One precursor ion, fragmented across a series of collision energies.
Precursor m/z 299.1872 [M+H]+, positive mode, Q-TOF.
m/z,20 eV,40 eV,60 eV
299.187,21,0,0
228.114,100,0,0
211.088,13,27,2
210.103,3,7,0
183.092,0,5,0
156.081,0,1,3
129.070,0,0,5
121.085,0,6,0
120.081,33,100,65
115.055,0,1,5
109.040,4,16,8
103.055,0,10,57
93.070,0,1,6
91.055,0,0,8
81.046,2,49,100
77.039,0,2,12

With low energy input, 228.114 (C13H14N3O+) is the prominent product ion; with high energy input, 81.046 (C4H5N2+) is.
Best-fit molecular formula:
C17H22N4O
Structure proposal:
O=C(Cc1ccn[nH]1)NCC(c1ccccc1)N1CCCC1
Name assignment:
N-[2-phenyl-2-(pyrrolidin-1-yl)ethyl]-2-(1H-pyrazol-5-yl)acetamide
